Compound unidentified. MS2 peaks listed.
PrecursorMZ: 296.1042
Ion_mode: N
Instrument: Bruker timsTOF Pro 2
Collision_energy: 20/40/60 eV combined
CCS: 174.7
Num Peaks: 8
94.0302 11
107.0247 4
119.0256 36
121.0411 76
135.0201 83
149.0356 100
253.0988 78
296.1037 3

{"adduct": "[M-H]-", "formula": "C16H15N3O3", "smiles": "CCc1cccc(NC(=O)Cn2c(=O)oc3cccnc32)c1", "name": "N-(3-ethylphenyl)-2-{2-oxo-2H,3H-[1,3]oxazolo[4,5-b]pyridin-3-yl}acetamide"}
